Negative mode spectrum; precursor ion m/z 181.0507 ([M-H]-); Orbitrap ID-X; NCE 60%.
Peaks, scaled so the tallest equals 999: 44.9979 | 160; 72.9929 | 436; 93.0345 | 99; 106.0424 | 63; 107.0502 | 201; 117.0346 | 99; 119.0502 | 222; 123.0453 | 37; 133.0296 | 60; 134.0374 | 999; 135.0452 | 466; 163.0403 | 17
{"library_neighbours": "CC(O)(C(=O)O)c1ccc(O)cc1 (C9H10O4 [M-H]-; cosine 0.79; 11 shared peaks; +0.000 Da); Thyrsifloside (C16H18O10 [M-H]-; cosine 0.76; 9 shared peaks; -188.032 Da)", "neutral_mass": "182.0579", "formula": "C9H10O4", "precursor_ion": "C9H9O4-", "fragments": "135.0452 C8H7O2-, 119.0502 C8H7O-, 72.9929 C2HO3-", "class": "Phenylpropanoids and polyketides / Phenylpropanoic acids", "groups": "carboxylic acid, phenol, alcohol, benzene ring", "name": "(+-)-3-(4-Hydroxyphenyl)lactic acid", "smiles": "O=C(O)C(O)Cc1ccc(O)cc1"}
